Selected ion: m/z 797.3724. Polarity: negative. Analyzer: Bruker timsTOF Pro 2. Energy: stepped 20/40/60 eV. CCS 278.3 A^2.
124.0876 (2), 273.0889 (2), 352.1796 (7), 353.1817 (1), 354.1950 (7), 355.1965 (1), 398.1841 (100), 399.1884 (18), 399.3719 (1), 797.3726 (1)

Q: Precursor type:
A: [2M-H]-
Q: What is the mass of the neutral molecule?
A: 399.1907
Q: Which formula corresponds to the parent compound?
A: C20H25N5O4
Q: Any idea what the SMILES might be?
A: OC(=O)C1CCCCN1C(=O)c1cccc(NC(=O)c2ncn(C(C)(C)C)n2)c1
